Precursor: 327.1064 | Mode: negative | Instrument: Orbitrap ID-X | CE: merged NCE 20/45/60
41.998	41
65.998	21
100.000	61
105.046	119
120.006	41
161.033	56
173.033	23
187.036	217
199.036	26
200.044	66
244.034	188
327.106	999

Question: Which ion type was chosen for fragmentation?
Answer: [M-H]-
Question: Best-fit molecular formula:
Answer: C14H15F3N4O2
Question: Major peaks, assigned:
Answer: 161.033 C6H4F3N2-, 105.046 C6H5N2-, 41.998 CNO-
Question: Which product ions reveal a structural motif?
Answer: 41.998 = cyanate
Question: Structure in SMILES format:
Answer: Cc1nc(C(=O)Nc2cc(C(C)(C)C)no2)cc(C(F)(F)F)n1
